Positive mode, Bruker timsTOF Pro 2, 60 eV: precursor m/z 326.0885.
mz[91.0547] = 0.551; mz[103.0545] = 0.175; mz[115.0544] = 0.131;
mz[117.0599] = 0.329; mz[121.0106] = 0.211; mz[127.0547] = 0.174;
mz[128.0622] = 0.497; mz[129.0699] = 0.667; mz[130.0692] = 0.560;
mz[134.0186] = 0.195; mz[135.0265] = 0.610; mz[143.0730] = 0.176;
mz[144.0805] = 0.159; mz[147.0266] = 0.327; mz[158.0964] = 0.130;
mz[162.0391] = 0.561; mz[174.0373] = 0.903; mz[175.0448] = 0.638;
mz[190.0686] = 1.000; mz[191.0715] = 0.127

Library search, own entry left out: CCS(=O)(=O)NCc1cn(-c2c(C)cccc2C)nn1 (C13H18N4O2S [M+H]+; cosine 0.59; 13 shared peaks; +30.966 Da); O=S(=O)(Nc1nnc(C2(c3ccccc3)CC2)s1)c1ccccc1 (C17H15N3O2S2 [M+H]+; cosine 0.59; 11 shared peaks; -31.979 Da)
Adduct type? [M+H]+
Possible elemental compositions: C15H19NO3S2 (+1.8 ppm), C11H18F2N3O2PS (-4.1 ppm), C14H22Cl2FNS (-6.7 ppm), C7H18ClF2N5O3S (+7.8 ppm), C15H12ClN7 (-9.4 ppm); 64 CHNOPSFCl formulas within 10 ppm
Suggest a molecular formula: C15H19NO3S2
Exercise: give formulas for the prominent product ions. 190.0686 C11H12NS+; 175.0448 C10H9NS+; 174.0373 C10H8NS+; 130.0692 C6H12NS+
Structure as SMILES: CCc1sc(=O)n(CCCS(C)(=O)=O)c1-c1ccccc1
